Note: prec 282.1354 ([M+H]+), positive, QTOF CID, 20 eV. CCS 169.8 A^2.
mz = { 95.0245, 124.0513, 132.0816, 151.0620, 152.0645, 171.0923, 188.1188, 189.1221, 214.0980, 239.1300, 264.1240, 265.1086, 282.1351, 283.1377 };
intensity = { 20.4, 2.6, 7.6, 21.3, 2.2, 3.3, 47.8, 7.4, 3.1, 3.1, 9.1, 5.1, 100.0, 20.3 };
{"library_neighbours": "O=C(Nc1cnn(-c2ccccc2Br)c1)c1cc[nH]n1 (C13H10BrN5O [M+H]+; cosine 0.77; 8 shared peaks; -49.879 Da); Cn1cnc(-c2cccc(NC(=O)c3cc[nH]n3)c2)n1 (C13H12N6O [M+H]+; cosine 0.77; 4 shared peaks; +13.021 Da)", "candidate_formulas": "C15H15N5O (+1.6 ppm), C7H16F5N5O (+2.2 ppm), C11H20FNO6 (+2.3 ppm), C14H20ClN3O (-4.9 ppm), C10H15F4N5 (+6.3 ppm); 17 CHNOPSFCl formulas within 10 ppm", "formula": "C15H15N5O", "smiles": "Cc1ccc(-n2cc(NC(=O)c3cc[nH]n3)cn2)c(C)c1"}
